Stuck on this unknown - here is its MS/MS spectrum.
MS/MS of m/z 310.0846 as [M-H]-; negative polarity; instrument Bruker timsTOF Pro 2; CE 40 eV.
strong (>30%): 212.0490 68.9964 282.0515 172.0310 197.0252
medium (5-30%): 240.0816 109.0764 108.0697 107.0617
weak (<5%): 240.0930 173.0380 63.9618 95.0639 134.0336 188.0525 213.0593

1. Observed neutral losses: C2H4 (ethylene) to 282.0515
2. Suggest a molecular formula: C11H16F3N3O2S
3. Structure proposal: Cc1nn(C)c(C)c1S(=O)(=O)NC1(C(F)(F)F)CCC1
